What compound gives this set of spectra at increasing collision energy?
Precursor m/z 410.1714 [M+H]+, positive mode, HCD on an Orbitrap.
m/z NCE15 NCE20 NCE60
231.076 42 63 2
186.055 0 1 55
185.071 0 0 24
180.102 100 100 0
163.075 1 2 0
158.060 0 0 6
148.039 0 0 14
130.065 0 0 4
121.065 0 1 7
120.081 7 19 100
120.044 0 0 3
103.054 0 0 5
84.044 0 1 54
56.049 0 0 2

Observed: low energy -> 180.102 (C10H14NO2+) base peak; high energy -> 120.081 (C8H10N+) base peak.
fragments	231.076 C12H11N2O3+; 186.055 C11H8NO2+; 185.071 C11H9N2O+; 180.102 C10H14NO2+; 148.039 C8H6NO2+; 120.081 C8H10N+; 84.044 C4H6NO+
formula	C22H23N3O5
smiles	COC(=O)C(Cc1ccccc1)NC(=O)CCC1NC(=O)c2ccccc2NC1=O
